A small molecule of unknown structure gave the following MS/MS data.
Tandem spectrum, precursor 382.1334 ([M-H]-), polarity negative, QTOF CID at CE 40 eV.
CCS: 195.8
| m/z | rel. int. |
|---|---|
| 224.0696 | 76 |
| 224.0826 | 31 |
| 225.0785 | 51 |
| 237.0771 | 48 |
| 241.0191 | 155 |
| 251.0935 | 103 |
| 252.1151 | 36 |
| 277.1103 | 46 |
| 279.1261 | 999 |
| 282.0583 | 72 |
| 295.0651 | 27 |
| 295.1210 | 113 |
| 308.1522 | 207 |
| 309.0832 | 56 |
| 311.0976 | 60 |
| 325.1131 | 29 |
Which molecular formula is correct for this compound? C19H21N5O2S. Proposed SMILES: S(CC(=O)NC)c1nc2nn(-c3ccccc3)c(=O)c-2c2n1CCCCC2. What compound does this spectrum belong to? N-methyl-2-({3-oxo-4-phenyl-4,5,7,9-tetraazatricyclo[7.5.0.0,2,6]tetradeca-1,5,7-trien-8-yl}sulfanyl)acetamide.
